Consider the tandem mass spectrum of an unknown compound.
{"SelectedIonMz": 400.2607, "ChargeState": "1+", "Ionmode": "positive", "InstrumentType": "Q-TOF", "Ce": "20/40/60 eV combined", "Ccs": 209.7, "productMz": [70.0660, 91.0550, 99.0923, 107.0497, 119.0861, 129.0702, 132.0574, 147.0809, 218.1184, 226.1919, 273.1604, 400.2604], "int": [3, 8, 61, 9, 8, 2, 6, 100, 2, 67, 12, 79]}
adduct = [M+H]+
formula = C23H33N3O3
smiles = C1CN(CC(=O)NC2CCCCC2)CCN1C(=O)C1CCCc2c(O)cccc21
